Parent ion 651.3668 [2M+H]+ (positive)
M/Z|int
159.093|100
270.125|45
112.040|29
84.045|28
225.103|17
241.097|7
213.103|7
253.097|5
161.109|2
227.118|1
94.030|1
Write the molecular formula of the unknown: C19H23N3O2
Peak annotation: 270.125 C15H16N3O2+; 159.093 C10H11N2+; 84.045 C4H6NO+
Inferred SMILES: CC(C)(C)N1CC(c2nc(-c3ccc4c(c3)CCC4)no2)CC1=O
Which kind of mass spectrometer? Bruker timsTOF Pro 2
CE: 60 eV
CCS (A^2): 260.8
